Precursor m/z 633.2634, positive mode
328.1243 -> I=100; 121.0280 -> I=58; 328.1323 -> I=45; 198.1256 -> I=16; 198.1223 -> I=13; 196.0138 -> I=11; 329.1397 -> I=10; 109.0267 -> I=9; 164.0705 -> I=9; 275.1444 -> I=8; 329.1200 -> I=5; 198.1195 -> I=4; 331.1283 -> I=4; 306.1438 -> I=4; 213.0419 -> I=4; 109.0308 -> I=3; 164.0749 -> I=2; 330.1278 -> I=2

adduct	[2M+Na]+
formula	C15H19N3O4
fragments	164.0705 C9H10NO2+; 121.0280 C7H5O2+; 109.0267 C4H6NaO2+
name	2-(furan-3-yl)-1-{2-[5-(propan-2-yl)-1,3,4-oxadiazol-2-yl]morpholin-4-yl}ethan-1-one
smiles	CC(C)c1nnc(C2CN(C(=O)Cc3ccoc3)CCO2)o1
instrument	Bruker timsTOF Pro 2
collision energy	60 eV
ccs	238.2
